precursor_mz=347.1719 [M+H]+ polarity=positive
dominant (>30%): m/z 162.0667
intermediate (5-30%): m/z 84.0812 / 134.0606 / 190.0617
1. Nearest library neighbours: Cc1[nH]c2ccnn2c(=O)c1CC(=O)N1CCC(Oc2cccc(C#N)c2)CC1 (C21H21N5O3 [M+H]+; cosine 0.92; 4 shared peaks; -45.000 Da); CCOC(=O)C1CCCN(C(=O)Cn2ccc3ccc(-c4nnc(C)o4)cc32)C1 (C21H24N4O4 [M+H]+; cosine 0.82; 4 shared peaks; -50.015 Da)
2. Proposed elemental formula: C17H22N4O4
3. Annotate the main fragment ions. 190.0617 C9H8N3O2+; 162.0667 C8H8N3O+; 84.0812 C5H10N+
4. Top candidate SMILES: CCOC(=O)C1(NC(=O)Cc2c(C)[nH]c3ccnn3c2=O)CCCC1
5. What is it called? ethyl 1-(2-{5-methyl-7-oxo-4H,7H-pyrazolo[1,5-a]pyrimidin-6-yl}acetamido)cyclopentane-1-carboxylate
6. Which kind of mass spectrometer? Bruker timsTOF Pro 2
7. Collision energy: 40 eV
8. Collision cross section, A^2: 183.0
